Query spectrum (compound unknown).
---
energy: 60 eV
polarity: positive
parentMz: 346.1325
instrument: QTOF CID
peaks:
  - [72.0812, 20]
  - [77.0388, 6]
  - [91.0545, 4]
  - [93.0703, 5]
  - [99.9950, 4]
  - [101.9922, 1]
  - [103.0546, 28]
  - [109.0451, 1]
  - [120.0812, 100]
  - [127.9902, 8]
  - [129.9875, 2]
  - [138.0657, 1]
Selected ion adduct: [M+H]+
Provide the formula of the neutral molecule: C18H20ClN3O2
Give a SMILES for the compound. O=C(NC(Cc1ccccc1)C(=O)N1CCCC1)c1cc(Cl)c[nH]1
What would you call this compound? 4-chloro-N-[1-oxo-3-phenyl-1-(pyrrolidin-1-yl)propan-2-yl]-1H-pyrrole-2-carboxamide
